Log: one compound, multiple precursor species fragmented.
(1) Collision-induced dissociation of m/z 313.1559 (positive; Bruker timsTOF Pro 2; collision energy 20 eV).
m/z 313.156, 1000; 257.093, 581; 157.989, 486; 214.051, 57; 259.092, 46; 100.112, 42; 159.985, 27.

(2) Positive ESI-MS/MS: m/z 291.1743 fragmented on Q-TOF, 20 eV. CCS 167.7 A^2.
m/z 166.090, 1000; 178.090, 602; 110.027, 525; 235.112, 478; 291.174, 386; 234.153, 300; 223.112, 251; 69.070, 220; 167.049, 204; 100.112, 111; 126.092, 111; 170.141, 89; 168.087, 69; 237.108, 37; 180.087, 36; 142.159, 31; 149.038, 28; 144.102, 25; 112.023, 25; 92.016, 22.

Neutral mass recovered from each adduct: 290.1667 from 313.1559 as [M+Na]+; 290.1670 from 291.1743 as [M+H]+.
formula: C13H26N2O3S
fragments: from the [M+H]+ precursor, 235.112 C9H19N2O3S+; 223.112 C8H19N2O3S+; 166.090 C6H16NO2S+; 110.027 C2H8NO2S+; 69.070 C5H9+
smiles: C(CNC(=O)N(C)C(C)C1CC1)S(=O)(=O)C(C)(C)C
